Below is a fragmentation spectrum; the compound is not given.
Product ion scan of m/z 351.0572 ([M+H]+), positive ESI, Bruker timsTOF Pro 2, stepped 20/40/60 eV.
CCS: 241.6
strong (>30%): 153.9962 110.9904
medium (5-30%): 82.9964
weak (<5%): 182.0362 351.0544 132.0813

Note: [M+H]+ assumed; M = 351.0572 - 1.0073 = 350.0499 Da.
formula_candidates=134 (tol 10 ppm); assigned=C16H15ClN2O3S; error=+2.1 ppm; rdbe=10
With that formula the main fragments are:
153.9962 C6H4NO2S+, loss of C10H12ClNO
110.9904 C5H3OS+, loss of C11H13ClN2O2
82.9964 C4H3S+, loss of C12H13ClN2O3
Fragment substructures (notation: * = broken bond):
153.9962 *C(=O)c1ccc(C(N)=O)s1
82.9964 *c1ccc(*)s1
Identified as COc1ccc(Cl)c2c1N(C(=O)c1ccc(C(N)=O)s1)CCC2 (molecular formula C16H15ClN2O3S).
